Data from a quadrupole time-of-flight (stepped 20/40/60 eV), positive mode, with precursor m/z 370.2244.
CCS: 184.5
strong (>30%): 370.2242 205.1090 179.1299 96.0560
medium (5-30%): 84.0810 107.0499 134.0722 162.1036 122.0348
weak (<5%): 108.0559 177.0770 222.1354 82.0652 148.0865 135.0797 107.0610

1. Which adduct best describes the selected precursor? [M+H]+
2. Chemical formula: C20H27N5O2
3. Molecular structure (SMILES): CC(CCc1ccc(O)cc1)NC(=O)N1CCC(Nc2cccnn2)CC1
